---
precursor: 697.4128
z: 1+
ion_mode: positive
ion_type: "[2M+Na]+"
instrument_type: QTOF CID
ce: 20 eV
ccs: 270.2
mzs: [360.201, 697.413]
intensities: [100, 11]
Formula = C16H27N5O3
